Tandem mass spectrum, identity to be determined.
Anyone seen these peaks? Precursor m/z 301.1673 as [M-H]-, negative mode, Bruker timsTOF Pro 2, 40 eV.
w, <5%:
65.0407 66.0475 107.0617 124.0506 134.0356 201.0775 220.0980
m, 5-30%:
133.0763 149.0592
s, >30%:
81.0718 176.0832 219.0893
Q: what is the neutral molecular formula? C16H22N4O2
Translate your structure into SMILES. [nH]1ncc(C(N)=O)c1C1CCCCN1C(=O)C#CC(C)(C)C
What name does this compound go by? 5-[1-(4,4-dimethylpent-2-ynoyl)piperidin-2-yl]-1H-pyrazole-4-carboxamide
